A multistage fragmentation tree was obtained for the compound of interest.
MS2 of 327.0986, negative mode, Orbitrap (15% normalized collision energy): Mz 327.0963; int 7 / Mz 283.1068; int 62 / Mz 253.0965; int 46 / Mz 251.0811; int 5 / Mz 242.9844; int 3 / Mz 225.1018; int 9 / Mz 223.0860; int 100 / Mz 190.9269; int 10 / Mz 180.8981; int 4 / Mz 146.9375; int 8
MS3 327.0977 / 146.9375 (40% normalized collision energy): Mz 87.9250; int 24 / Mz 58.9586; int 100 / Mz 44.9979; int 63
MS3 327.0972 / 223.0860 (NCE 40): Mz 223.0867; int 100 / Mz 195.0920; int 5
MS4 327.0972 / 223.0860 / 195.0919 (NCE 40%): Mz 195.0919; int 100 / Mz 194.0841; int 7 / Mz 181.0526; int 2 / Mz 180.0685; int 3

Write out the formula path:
C17H15N2O5-, minus C3H4O4 gives C14H11N2O-, minus CO gives C13H11N2-
Adduct: [M-H]-
Formula: C17H16N2O5
Class: Organoheterocyclic compounds > Diazanaphthalenes > Naphthyridines
Smiles: COc1cc2nc(O)c3c(C)nc(C)c(C(=O)O)c3c2cc1OC
Name: 8,9-dimethoxy-2,4-dimethyl-5-oxo-5,6-dihydrobenzo[c][2,7]naphthyridine-1-carboxylic acid
